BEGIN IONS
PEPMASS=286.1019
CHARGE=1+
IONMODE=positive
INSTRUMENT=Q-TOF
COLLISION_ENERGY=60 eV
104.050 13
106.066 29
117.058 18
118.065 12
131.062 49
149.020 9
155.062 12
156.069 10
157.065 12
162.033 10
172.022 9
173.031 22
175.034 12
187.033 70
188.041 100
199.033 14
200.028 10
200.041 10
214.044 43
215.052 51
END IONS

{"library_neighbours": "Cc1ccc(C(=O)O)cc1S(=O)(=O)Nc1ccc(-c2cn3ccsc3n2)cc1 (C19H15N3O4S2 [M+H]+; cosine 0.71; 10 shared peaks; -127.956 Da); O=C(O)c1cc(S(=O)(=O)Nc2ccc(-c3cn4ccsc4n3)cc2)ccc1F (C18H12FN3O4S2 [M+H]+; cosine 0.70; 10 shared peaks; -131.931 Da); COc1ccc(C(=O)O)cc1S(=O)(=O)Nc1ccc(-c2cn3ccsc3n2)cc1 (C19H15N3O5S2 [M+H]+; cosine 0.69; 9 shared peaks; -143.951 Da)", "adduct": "[M+H]+", "neutral_mass": "285.0936", "formula": "C15H15N3OS", "fragments": "214.044 C11H8N3S+; 200.041 C11H8N2S+; 199.033 C11H7N2S+; 118.065 C8H8N+; 117.058 C8H7N+; 104.050 C7H6N+", "smiles": "CC(C)C(=O)Nc1ccc(-c2cn3ccsc3n2)cc1"}
